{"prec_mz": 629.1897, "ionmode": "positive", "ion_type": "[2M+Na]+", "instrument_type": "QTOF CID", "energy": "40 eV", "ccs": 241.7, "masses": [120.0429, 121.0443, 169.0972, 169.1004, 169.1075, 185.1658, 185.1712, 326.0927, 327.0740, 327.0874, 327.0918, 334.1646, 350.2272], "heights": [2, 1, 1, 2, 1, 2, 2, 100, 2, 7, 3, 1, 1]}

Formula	C15H14FN3O3
Smiles	O=C(NC1(C(=O)O)CCC1)c1ccc(-n2cccn2)c(F)c1
